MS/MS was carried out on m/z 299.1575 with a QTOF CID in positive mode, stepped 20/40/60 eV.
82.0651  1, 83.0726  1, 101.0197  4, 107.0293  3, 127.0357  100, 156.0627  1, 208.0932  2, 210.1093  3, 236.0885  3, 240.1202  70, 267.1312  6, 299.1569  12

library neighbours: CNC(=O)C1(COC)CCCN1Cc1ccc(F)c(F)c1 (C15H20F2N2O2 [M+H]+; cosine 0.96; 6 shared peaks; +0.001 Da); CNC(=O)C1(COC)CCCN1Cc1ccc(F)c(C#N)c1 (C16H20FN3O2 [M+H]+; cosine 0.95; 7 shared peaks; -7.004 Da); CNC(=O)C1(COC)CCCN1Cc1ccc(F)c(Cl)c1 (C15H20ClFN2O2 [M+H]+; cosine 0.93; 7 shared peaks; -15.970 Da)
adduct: [M+H]+
neutral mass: 298.1493
formula: C15H20F2N2O2
fragments: 267.1312 C14H17F2N2O+; 240.1202 C13H16F2NO+; 127.0357 C7H5F2+; 107.0293 C7H4F+
smiles: c1(F)ccc(F)cc1CN1CCCC1(COC)C(=O)NC
name: 1-[(2,5-difluorophenyl)methyl]-2-(methoxymethyl)-N-methylpyrrolidine-2-carboxamide
